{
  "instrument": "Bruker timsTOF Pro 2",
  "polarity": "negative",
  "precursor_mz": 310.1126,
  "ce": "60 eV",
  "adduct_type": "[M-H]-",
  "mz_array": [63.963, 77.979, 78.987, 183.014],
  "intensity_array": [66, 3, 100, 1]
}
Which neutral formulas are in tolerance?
C14H19FN3O2P (0.0 ppm), C15H21NO4S (+2.4 ppm), C13H23F2NOS2 (+3.1 ppm), C16H14FN5O (+5.3 ppm), C7H17F4N5O4 (-5.8 ppm); 34 CHNOPSFCl formulas within 10 ppm
From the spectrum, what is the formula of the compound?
C15H21NO4S
For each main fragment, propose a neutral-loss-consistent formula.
78.987 CH3O2S-, 77.979 CH2O2S-, 63.963 O2S-
Tentative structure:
c1cccc(C2OCCC2CNC(=O)CS(=O)(=O)CC)c1
What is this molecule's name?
2-(ethanesulfonyl)-N-{[(2R,3S)-2-phenyloxolan-3-yl]methyl}acetamide
